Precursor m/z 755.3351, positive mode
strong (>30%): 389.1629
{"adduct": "[2M+Na]+", "neutral_mass": "366.1726", "formula": "C17H26N4O3S", "precursor_ion": "C34H52N8NaO6S2+", "instrument": "Bruker timsTOF Pro 2", "collision_energy": "60 eV", "ccs": "283.0"}
